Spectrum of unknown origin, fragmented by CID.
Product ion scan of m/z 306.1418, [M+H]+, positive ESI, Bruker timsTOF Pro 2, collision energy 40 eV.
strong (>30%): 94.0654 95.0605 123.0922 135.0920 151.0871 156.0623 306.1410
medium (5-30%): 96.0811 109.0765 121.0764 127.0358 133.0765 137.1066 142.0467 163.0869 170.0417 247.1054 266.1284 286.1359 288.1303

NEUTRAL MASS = 305.1340
PRECURSOR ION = C16H18F2N3O+
FRAGMENTS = 156.0623 C8H8F2N+, 151.0871 C8H11N2O+, 135.0920 C8H11N2+, 123.0922 C7H11N2+, 95.0605 C5H7N2+
FORMULA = C16H17F2N3O
RDBE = 9
GROUPS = amide; benzene ring; imidazole
SMILES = Cc1ncc2n1CC(C(=O)Nc1cccc(C(F)F)c1)CC2
NAME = N-[3-(difluoromethyl)phenyl]-3-methyl-5H,6H,7H,8H-imidazo[1,5-a]pyridine-6-carboxamide
